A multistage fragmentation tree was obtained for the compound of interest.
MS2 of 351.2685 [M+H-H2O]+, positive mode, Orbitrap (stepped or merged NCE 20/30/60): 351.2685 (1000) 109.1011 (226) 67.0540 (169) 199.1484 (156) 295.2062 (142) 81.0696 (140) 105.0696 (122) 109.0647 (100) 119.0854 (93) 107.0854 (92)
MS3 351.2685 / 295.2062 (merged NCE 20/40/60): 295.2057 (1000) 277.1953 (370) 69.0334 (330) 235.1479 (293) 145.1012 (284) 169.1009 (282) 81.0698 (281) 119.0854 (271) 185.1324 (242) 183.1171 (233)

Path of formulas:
C25H35O+, minus C4H8 gives C21H27O+
{"formula": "C25H36O2", "smiles": "CC(C)=CC=CC(C)C1CCC2(C)CC3C(C)=CC(=O)C3C(CO)=CCC12", "name": "(6a)-21,21-O-dihydroophiobolin G", "reported_from": "Aspergillus ustus, Aspergillus insuetus"}
